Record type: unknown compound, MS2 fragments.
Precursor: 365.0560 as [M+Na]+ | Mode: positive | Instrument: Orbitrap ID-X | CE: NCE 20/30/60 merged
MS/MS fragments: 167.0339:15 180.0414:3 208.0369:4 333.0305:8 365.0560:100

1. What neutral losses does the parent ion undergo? CH4O (methanol) to 333.0305
2. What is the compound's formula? C17H14N2O4S
3. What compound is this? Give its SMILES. COC(=O)c1sccc1NC(=O)COc1cccc2cccnc12
